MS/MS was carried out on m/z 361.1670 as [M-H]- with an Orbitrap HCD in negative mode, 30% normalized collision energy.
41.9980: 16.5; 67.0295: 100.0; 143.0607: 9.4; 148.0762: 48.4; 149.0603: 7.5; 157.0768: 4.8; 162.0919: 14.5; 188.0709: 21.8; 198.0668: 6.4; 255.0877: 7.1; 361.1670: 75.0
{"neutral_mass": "362.1743", "candidate_formulas": "C21H22N4O2 (0.0 ppm), C14H27F4N2O2P (-1.0 ppm), C10H27FN6O5S (-1.4 ppm), C11H28F2N6OS2 (+2.4 ppm), C15H28Cl2N6 (-2.7 ppm); 33 CHNOPSFCl formulas within 5 ppm", "formula": "C21H22N4O2", "smiles": "Cc1cc(C)cc(C(=O)NCC(=O)NCc2ccccc2-n2ccnc2)c1"}
